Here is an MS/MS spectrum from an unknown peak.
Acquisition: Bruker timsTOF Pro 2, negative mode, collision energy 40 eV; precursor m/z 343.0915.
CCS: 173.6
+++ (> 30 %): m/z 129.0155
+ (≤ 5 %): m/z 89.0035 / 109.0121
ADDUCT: [M+HCOO]-
FORMULA: C14H13F3N2O2
NAME: 1-(3,4-difluorophenoxy)-3-[(5-fluoropyridin-2-yl)amino]propan-2-ol
SMILES: OC(CNc1ccc(F)cn1)COc1ccc(F)c(F)c1
